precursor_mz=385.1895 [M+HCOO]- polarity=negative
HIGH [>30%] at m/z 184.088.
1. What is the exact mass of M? 340.1899
2. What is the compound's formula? C19H24N4O2
3. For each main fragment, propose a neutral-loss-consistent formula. 184.088 C11H10N3-
4. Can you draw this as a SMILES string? Cc1ccnc(-c2ccc(NC(=O)NCCC3CCCCO3)cc2)n1
5. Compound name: 3-[4-(4-methylpyrimidin-2-yl)phenyl]-1-[2-(oxan-2-yl)ethyl]urea
6. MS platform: Bruker timsTOF Pro 2
7. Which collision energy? 40 eV
8. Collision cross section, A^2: 205.4
